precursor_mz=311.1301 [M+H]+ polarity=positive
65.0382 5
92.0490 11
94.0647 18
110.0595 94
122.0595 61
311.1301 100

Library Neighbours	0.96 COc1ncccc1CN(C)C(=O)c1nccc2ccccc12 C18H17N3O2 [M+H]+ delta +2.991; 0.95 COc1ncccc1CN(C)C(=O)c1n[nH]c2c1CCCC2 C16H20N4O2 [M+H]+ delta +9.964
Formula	C17H15FN4O
Precursor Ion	C17H16FN4O+
Fragments	122.0595 C7H8NO+; 110.0595 C6H8NO+; 94.0647 C6H8N+
Smiles	COc1ncccc1CNc1ncnc(-c2ccccc2)c1F
Name	5-Fluoro-N-[(2-methoxypyridin-3-yl)methyl]-6-phenylpyrimidin-4-amine
Instrument	Orbitrap ID-X
Collision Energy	NCE 20/45/60 merged
